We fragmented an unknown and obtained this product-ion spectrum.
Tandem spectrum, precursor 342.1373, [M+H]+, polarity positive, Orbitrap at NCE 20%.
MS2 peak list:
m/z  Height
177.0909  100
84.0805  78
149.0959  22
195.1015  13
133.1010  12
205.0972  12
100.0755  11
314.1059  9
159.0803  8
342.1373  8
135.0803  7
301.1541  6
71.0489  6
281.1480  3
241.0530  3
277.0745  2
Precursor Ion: C16H24NO5S+
Fragments: 177.0909 C11H13O2+, 149.0959 C10H13O+, 133.1010 C10H13+, 100.0755 C5H10NO+, 84.0805 C5H10N+
Formula: C16H23NO5S
Rdbe: 6
Groups: carboxylic acid; sulfonamide; benzene ring
Smiles: Cc1cc(C)c(S(=O)(=O)N(C)C2CCOC2)c(C)c1CC(=O)O
